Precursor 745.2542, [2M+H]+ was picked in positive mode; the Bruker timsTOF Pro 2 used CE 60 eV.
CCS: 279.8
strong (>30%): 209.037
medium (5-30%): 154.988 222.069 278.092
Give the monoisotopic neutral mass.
372.1241
Top-ranked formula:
C20H21ClN2O3
Assign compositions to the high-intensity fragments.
222.069 C12H13ClNO+; 209.037 C11H10ClO2+
Can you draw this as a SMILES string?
O=C(c1ccc(OC2CCC2)cc1Cl)N1CCC(Oc2ccncc2)C1
